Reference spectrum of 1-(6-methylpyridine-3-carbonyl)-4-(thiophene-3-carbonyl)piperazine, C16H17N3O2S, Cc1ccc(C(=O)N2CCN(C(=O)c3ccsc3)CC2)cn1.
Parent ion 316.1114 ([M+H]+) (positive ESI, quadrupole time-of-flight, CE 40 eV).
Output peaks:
(92.0504, 0.423); (110.9906, 1.000); (120.0442, 0.526); (122.0607, 0.022)
CCS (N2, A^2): 175.9
